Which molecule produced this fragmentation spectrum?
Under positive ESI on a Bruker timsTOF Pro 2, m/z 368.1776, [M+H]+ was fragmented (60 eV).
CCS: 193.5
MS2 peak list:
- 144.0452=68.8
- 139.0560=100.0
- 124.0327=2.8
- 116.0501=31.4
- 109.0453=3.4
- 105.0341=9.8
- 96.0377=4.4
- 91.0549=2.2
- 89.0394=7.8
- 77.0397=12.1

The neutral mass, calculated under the [M+H]+ assumption, is 368.1776 - 1.0073 = 367.1703 Da.
Of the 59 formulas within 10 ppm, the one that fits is C21H22FN3O2 (+2.0 ppm, RDBE 12).
The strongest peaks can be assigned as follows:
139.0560 C8H8FO+, loss of C13H15N3O
109.0453 C7H6F+, loss of C14H17N3O2; fluorobenzyl
105.0341 C7H5O+, loss of C14H18FN3O
96.0377 C6H5F+, loss of C15H18N3O2
For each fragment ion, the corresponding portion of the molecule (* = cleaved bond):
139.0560 *Cc1ccc(OC)c(F)c1
109.0453 *Cc1ccc(*)c(F)c1
105.0341 *c1ccc(OC)c(*)c1
96.0377 *c1ccc(*)c(F)c1
Our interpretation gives 3-{4-[(3-fluoro-4-methoxyphenyl)methyl]piperazine-1-carbonyl}-1H-indole (C21H22FN3O2): COc1ccc(CN2CCN(C(=O)c3c[nH]c4ccccc34)CC2)cc1F
